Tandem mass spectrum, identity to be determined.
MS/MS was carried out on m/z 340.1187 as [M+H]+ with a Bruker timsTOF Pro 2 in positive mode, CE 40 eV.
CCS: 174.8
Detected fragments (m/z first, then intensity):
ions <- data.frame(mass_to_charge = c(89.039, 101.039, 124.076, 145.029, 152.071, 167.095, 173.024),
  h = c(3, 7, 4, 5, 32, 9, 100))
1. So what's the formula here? C19H17NO5
2. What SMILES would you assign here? COc1ccc(N(C)C(=O)c2cc3ccccc3oc2=O)cc1OC
